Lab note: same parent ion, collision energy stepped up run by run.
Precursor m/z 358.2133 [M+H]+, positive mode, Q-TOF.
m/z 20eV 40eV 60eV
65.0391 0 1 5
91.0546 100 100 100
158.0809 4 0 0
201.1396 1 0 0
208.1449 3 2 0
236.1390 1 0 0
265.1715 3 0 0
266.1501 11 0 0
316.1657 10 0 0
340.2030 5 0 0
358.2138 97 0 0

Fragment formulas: 316.1657 C17H22N3O3+, 266.1501 C13H20N3O3+, 91.0546 C7H7+
What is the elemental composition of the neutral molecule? C20H27N3O3
Annotation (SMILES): CC(C)n1cc(C2CN(C(=O)COCc3ccccc3)CC2CO)cn1
